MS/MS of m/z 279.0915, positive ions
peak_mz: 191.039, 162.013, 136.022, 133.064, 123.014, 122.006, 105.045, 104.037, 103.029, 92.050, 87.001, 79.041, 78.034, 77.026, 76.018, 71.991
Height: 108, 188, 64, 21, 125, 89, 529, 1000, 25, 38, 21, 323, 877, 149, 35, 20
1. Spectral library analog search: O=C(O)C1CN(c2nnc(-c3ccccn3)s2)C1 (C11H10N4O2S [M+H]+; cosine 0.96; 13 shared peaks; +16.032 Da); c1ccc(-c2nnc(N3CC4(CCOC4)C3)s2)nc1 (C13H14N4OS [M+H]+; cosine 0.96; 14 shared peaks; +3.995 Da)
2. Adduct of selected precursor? [M+H]+
3. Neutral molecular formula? C12H14N4O2S
4. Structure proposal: CCCN(CC(=O)O)c1nnc(-c2ccccn2)s1
5. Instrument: Bruker timsTOF Pro 2
6. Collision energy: 60 eV
7. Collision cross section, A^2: 159.8
